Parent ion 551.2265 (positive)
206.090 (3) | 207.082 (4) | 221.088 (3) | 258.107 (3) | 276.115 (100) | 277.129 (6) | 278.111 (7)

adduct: [2M+H]+
formula: C14H17N3OS
fragments: 276.115 C14H18N3OS+, 258.107 C14H16N3S+
smiles: CC(C)C(=O)Nc1ccc(Sc2nccn2C)cc1
name: 2-methyl-N-{4-[(1-methyl-1H-imidazol-2-yl)sulfanyl]phenyl}propanamide
instrument: Bruker timsTOF Pro 2
collision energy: 40 eV
